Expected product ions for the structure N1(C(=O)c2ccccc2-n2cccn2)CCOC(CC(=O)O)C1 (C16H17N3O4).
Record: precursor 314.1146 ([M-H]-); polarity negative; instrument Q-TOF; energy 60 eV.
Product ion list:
67.0301;10(C3H3N2-) 116.0508;100(C8H6N-) 169.0404;10(C10H5N2O-)
